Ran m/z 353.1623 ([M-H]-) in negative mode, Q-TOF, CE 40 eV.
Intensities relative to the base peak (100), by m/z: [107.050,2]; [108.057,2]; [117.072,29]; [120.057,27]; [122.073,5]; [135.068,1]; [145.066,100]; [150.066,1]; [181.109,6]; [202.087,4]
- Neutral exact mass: 354.1692
- Report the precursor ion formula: C19H21N4O3-
- Product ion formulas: 181.109 C8H13N4O-, 145.066 C10H9O-, 122.073 C6H8N3-, 120.057 C6H6N3-, 117.072 C9H9-
- Note: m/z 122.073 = C6H8N3-
- Anyone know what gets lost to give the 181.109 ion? C11H8O2
- Which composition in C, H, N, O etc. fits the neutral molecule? C19H22N4O3
- Sum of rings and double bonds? 11
- Functional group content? amide; benzene ring; furan
- Predicted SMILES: CCc1c(C(=O)N(C)CC2OCCC2c2ncn[nH]2)oc2ccccc12
